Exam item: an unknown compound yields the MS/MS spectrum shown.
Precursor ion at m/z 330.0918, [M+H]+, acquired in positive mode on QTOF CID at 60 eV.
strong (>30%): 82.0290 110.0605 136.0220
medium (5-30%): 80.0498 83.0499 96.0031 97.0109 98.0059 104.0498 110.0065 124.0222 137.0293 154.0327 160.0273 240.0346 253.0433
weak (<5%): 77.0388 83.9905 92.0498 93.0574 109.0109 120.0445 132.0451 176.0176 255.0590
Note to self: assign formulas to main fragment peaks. 154.0327 C7H8NOS+; 137.0293 C7H7NS+; 136.0220 C7H6NS+. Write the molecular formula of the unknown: C16H15N3O3S. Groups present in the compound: methoxy, benzene ring, thiazole. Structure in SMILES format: COc1ccccc1-c1noc(-c2cnc(C3CCCO3)s2)n1. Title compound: 3-(2-methoxyphenyl)-5-[2-(oxolan-2-yl)-1,3-thiazol-5-yl]-1,2,4-oxadiazole.
